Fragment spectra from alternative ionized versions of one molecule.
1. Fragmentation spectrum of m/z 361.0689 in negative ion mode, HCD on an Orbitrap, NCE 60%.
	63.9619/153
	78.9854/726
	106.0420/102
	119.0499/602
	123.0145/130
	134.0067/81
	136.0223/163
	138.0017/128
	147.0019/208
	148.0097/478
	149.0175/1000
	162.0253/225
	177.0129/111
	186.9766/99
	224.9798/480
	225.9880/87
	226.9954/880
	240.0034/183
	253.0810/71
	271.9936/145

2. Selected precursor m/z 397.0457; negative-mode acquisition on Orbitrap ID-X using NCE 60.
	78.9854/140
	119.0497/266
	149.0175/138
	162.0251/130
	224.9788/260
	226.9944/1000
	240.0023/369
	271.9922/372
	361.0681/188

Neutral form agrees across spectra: 362.0762 from 361.0689 as [M-H]-, 362.0763 from 397.0457 as [M+Cl]-.
FORMULA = C17H18N2O3S2
FRAGMENTS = from the [M-H]- precursor, 226.9954 C8H7N2O2S2-, 224.9798 C8H5N2O2S2-, 149.0175 C7H5N2S-, 119.0499 C8H7O-, 78.9854 CH3O2S-
SMILES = COc1ccc(CCNc2nc3c(S(C)(=O)=O)cccc3s2)cc1
